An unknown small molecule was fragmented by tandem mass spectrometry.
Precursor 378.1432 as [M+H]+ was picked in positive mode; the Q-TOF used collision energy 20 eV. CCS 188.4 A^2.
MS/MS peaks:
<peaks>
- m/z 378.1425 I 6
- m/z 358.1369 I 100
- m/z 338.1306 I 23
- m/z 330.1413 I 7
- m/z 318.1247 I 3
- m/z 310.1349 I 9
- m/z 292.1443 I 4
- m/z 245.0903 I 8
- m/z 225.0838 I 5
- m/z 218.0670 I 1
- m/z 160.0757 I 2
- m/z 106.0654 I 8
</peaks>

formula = C19H18F3N3O2
smiles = CC(=O)Nc1ccc(NC2CCN(c3ccccc3)C2=O)c(C(F)(F)F)c1
name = N-{4-[(2-oxo-1-phenylpyrrolidin-3-yl)amino]-3-(trifluoromethyl)phenyl}acetamide
